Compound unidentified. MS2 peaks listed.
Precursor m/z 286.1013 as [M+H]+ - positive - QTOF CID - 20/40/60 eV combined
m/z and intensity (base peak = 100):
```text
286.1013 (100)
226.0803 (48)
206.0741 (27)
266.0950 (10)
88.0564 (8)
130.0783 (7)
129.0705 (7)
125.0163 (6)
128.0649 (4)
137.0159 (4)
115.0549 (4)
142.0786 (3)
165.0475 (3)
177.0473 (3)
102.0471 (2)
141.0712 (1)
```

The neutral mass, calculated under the [M+H]+ assumption, is 286.1013 - 1.0073 = 285.0940 Da.
Formula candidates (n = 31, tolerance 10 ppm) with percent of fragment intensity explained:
C12H16FN3O2S -2.5 ppm, 100%
C14H17ClFNO2 +2.9 ppm, 100%
C13H17FNO3P +3.6 ppm, 100%
C12H13F2N3O3 +5.4 ppm, 100%
C15H12FN3O2 +9.4 ppm, 100%
Equal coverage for C14H17ClFNO2 and C12H13F2N3O3 in the MS/MS; the formula we report is C14H17ClFNO2 (+2.9 ppm, RDBE 6).
Assign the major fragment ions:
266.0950 C14H17ClNO2+, loss of hydrogen fluoride (FH)
226.0803 C12H14ClFN+, loss of acetic acid (C2H4O2)
130.0783 C10H10+, loss of C4H8ClFNO2
Which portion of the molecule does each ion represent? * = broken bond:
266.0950 *C1(c2cccc(Cl)c2)CCN(CCC(=O)O)CC1
226.0803 *CN1CCC(F)(c2cccc(Cl)c2)CC1
Conclusion: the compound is O=C(O)CCN1CCC(F)(c2cccc(Cl)c2)CC1, formula C14H17ClFNO2.
